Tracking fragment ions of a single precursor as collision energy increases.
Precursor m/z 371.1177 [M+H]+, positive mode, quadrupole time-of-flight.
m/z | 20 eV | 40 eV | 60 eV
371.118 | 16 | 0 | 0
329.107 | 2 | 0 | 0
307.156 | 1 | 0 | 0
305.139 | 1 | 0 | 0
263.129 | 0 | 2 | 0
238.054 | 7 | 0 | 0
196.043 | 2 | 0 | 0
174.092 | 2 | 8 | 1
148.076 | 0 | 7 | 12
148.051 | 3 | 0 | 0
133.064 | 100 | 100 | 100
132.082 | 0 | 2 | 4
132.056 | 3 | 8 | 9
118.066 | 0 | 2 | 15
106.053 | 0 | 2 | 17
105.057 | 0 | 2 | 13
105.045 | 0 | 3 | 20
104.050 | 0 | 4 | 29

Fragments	148.076 C9H10NO+; 118.066 C8H8N+; 105.057 C7H7N+; 104.050 C7H6N+
Formula	C18H18N4O3S
Smiles	CC(=O)N1c2ccc(S(=O)(=O)Nc3cccc4cn[nH]c34)cc2CC1C
